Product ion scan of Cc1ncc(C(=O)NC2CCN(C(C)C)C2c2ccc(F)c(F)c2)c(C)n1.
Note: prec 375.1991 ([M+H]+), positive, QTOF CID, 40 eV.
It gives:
strong (>30%): 135.0557 [C7H7N2O+] 182.0779 [C10H10F2N+] 224.1249 [C13H16F2N+]
medium (5-30%): 72.0814 [C4H10N+] 107.0608 [C6H7N2+] 165.0515 [C10H7F2+]
weak (<5%): 80.0499 94.0294 127.0357 [C7H5F2+] 145.0452 [C10H6F+] 153.0515 [C9H7F2+] 170.0779 [C9H10F2N+] 180.0621 [C10H8F2N+] 263.0987 304.1256 [C16H16F2N3O+] 316.1266 [C17H16F2N3O+]
CCS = 195.1
